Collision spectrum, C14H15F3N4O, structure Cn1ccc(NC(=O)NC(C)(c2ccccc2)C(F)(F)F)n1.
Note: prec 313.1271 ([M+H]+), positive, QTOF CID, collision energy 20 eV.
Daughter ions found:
strong (>30%): 124.051 [C5H6N3O+] 141.078 [C5H9N4O+]
medium (5-30%): 173.058 [C9H8F3+] 313.128 [C14H16F3N4O+]
weak (<5%): 109.045
